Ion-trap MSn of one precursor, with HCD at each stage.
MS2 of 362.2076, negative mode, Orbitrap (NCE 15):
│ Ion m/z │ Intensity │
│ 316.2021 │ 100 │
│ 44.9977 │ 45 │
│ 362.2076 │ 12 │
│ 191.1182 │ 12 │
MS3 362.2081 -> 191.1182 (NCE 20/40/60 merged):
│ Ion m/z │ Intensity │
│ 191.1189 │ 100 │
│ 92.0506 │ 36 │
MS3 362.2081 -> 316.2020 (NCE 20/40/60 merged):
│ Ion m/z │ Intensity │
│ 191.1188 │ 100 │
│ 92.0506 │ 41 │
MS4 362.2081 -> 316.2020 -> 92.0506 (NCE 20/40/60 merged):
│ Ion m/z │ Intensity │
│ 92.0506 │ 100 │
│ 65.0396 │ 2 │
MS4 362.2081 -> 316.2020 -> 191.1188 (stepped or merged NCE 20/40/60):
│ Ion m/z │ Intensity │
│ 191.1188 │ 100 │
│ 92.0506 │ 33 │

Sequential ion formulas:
C19H28N3O4- -(C8H13NO3)-> C11H15N2O-
C19H28N3O4- -(CH2O2)-> C18H26N3O2- -(C12H20N2O2)-> C6H6N-
C19H28N3O4- -(CH2O2)-> C18H26N3O2- -(C7H11NO)-> C11H15N2O-
1. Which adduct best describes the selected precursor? [M+HCOO]-
2. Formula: C18H27N3O2
3. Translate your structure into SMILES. C1CCCC(NC(=O)Nc2cccc(C(=O)NCCCC)c2)C1
